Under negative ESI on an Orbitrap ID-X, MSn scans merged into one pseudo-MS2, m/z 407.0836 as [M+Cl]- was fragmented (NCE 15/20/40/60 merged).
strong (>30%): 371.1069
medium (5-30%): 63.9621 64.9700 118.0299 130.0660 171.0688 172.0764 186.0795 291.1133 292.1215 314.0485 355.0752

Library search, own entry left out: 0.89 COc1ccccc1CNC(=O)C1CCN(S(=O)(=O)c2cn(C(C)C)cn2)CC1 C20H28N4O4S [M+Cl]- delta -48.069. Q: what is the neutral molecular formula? C19H20N2O4S. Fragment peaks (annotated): 371.1069 C19H19N2O4S-; 118.0299 C7H4NO-; 64.9700 HO2S-. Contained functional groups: methoxy, sulfonamide, benzene ring. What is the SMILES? COc1ccc(CNS(=O)(=O)c2ccc(-c3c(C)noc3C)cc2)cc1. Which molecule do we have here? 4-(3,5-DIMETHYL-1,2-OXAZOL-4-YL)-N-[(4-METHOXYPHENYL)METHYL]BENZENE-1-SULFONAMIDE.
